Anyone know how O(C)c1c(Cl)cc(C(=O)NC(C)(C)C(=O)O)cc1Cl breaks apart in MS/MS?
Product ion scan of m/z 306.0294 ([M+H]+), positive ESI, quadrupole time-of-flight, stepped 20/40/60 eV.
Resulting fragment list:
> 30 %: 202.966 [C8H5Cl2O2+] | 5–30 %: 111.000 [C6H4Cl+]; 112.007 [C6H5Cl+]; 144.961 [C6H3Cl2+]; 159.948 [C6H2Cl2O+]
Collision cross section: 166.7
